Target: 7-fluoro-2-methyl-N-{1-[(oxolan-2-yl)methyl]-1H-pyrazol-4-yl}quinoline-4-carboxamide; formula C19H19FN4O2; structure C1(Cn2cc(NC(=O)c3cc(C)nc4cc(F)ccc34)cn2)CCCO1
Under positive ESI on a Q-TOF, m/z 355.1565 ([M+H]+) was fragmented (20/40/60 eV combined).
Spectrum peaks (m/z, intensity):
mz_values: [85.065, 133.045, 160.056, 161.064, 178.066, 188.051, 271.100, 283.099, 355.157]
intensity_values: [3, 3, 13, 55, 4, 7, 8, 2, 100]
annotation: ["C5H9O+", null, "C10H7FN+", "C10H8FN+", null, "C11H7FNO+", "C14H12FN4O+", "C15H12FN4O+", "C19H20FN4O2+"]
CCS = 178.3
